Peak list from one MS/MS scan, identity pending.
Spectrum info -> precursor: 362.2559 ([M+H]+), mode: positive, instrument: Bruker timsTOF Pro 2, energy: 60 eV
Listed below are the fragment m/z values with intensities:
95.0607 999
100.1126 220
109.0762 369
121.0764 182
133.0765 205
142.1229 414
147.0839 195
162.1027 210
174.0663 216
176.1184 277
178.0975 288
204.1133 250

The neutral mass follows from [M+H]+ as 362.2559 - 1.0073 = 361.2486 Da.
Even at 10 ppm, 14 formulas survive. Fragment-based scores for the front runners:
C19H31N5O2 +2.3 ppm, 95%
C14H32ClN9 +4.7 ppm, 61%
C14H29F2N9 -7.7 ppm, 66%
C24H31N3 -8.8 ppm, 64%
C17H30F3N5 +9.1 ppm, 66%
Result: C19H31N5O2 explains the most MS/MS signal at +2.3 ppm, RDBE 7.
Explaining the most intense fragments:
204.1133 C11H14N3O+, loss of C8H18N2O
178.0975 C9H12N3O+, loss of C10H20N2O
176.1184 C10H14N3+, loss of C9H18N2O2
142.1229 C8H16NO+, loss of C11H16N4O
109.0762 C6H9N2+, loss of C13H23N3O2
100.1126 C6H14N+, loss of C13H18N4O2
95.0607 C5H7N2+, loss of C14H25N3O2
Observed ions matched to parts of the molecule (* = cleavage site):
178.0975 *C1CCC(=O)NC1c1cnn(C)c1
142.1229 *CC(=O)N1CCCCCC1
100.1126 *N1CCCCCC1
95.0607 *C(*)c1cnn(C)c1
These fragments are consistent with (5R,6S)-5-{[4-(azepan-1-yl)-4-oxobutan-2-yl]amino}-6-(1-methyl-1H-pyrazol-4-yl)piperidin-2-one, C19H31N5O2 (CC(CC(=O)N1CCCCCC1)NC1CCC(=O)NC1c1cnn(C)c1).
